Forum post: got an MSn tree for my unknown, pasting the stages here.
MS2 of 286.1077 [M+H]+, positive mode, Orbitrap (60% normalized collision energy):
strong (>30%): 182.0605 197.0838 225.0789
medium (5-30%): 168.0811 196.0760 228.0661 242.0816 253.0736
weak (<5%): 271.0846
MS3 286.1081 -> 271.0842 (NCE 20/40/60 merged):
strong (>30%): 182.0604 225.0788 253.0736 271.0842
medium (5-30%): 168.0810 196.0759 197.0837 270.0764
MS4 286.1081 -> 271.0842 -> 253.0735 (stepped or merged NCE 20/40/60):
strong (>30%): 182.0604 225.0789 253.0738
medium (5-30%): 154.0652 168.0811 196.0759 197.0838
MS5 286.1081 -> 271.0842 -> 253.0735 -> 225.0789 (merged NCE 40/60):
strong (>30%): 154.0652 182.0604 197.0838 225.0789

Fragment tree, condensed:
C16H16NO4+ -(CH3)-> C15H13NO4+ -(H2O)-> C15H11NO3+ -(CO)-> C14H11NO2+
1. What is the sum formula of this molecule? C16H15NO4
2. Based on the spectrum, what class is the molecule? Quinolines and derivatives / Benzoquinolines
3. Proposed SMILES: COc1cc2c(c(OC)c1O)c(=O)c1ccccc1n2C
